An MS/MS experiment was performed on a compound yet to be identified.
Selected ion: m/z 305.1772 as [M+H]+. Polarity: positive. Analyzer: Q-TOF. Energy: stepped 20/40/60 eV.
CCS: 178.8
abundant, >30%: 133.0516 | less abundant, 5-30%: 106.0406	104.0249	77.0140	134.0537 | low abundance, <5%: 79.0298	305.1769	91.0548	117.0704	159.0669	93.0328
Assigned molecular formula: C19H20N4
Putative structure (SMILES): N#Cc1cnc(N2CC3(CCCCC3)C2c2ccccc2)cn1
